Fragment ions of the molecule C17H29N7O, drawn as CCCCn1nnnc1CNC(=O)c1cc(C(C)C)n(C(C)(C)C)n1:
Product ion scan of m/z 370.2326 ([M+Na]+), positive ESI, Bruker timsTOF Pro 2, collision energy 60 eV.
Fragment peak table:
30-100%	137.072
5-30%	94.053
0-5%	136.087 138.080
Collision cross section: 202.8
